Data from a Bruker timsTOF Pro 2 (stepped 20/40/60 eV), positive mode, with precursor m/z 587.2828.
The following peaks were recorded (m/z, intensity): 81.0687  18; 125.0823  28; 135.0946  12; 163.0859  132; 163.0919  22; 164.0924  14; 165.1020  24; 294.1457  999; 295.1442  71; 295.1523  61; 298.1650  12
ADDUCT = [2M+H]+
FORMULA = C14H19N3O4
RDBE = 7
GROUPS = carboxylic acid, amide, morpholine, pyrimidine
SMILES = Cc1ncc(C(=O)N2CCOC(C(=O)O)C2)c(C(C)C)n1
